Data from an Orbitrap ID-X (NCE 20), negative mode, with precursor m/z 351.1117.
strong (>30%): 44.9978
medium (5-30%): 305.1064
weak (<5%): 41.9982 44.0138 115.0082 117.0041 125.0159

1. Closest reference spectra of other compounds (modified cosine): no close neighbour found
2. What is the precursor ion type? [M+HCOO]-
3. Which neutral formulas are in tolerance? C16H19ClN2O2 (0.0 ppm), C7H21ClFN6O2P (-0.4 ppm), C8H21Cl2FN6O (-1.0 ppm), C12H20FN2O4P (-3.2 ppm), C11H19ClF4N2O (+4.2 ppm); 20 CHNOPSFCl formulas within 5 ppm
4. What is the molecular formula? C16H19ClN2O2
5. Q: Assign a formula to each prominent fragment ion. 305.1064 C16H18ClN2O2-
6. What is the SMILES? Cn1cccc1C(O)CCNC(=O)Cc1ccccc1Cl
